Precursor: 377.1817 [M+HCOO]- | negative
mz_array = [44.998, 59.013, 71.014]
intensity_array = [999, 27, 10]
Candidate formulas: C16H28O7 (0.0 ppm), C10H21FN10O2 (+0.6 ppm), C14H28ClF3N2O (-2.2 ppm); 16 CHNOPSFCl formulas within 5 ppm
Which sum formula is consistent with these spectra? C16H28O7
Annotated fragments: 44.998 CHO2-
Class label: Prenol lipids / Terpene glycosides
What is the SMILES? CC(C)C1(OC2OC(CO)C(O)C(O)C2O)CC=C(CO)CC1
Which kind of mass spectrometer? Orbitrap ID-X
Collision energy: NCE 60
